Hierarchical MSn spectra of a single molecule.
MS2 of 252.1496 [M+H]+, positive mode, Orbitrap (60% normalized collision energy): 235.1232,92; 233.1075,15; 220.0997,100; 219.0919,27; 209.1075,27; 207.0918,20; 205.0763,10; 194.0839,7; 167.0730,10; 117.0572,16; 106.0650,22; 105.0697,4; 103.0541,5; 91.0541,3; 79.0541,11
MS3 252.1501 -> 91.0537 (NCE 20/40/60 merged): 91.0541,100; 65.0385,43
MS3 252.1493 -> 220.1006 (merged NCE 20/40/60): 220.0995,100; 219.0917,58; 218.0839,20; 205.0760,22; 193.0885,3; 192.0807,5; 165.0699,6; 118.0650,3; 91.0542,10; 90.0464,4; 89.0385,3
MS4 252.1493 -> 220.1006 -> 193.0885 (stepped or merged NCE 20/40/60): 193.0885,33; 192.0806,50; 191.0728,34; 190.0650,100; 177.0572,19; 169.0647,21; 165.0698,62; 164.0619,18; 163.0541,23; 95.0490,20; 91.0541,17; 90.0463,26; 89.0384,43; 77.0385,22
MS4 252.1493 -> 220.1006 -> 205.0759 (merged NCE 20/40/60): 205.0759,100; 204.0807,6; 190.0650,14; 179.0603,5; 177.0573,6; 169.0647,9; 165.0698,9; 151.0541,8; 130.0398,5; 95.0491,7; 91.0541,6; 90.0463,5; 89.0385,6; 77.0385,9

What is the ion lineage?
C16H18N3+ -(CH6N)-> C15H12N2+ -(CHN)-> C14H11N+
C16H18N3+ -(CH6N)-> C15H12N2+ -(CH3)-> C14H9N2+
formula: C16H17N3
name: (R)-1-(7-METHYL-1-PHENYL-1H-BENZO[D]IMIDAZOL-2-YL)ETHANAMINE
smiles: Cc1cccc2nc(C(C)N)n(-c3ccccc3)c12
